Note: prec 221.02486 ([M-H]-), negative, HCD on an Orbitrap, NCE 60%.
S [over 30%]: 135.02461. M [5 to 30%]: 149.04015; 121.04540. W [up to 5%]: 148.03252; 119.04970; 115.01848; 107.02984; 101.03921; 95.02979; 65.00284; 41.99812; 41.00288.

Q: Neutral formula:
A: C11H7FO4
Q: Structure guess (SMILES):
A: Cc1c(C(=O)O)c(=O)oc2cc(F)ccc12
